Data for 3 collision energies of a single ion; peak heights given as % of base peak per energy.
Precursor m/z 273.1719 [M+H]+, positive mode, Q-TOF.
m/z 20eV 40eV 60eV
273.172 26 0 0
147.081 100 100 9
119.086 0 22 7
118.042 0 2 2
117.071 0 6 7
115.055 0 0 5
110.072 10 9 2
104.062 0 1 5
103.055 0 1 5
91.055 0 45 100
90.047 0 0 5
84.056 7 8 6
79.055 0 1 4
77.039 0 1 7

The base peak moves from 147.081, C10H11O+, at the lowest energy to 91.055, C7H7+, at the highest.
Which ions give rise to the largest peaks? 147.081 C10H11O+, 119.086 C9H11+, 110.072 C5H8N3+, 91.055 C7H7+. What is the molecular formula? C15H20N4O. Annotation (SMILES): CCCc1ccc(C(=O)NC(C)c2nncn2C)cc1.
